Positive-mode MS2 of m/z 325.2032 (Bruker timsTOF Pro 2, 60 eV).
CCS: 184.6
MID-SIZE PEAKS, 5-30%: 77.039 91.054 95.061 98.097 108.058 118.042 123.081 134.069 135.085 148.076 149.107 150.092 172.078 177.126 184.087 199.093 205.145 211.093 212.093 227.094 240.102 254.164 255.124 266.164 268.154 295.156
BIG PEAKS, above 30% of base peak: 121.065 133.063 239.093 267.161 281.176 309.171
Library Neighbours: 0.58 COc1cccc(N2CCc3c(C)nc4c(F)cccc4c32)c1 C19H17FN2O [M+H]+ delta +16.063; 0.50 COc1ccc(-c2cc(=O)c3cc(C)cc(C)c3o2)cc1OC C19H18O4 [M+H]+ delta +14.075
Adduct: [M+H]+
Formula: C19H24N4O
Diagnostic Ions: 121.065 = methoxybenzyl; 91.054 = benzyl/tropylium
Groups: methoxy; benzene ring; piperidine; pyrimidine
Name: 5-methoxy-2-[6-(3-methylpiperidin-1-yl)pyrimidin-4-yl]-2,3-dihydro-1H-isoindole
Smiles: c12cc(OC)ccc1CN(c1cc(N3CCCC(C)C3)ncn1)C2
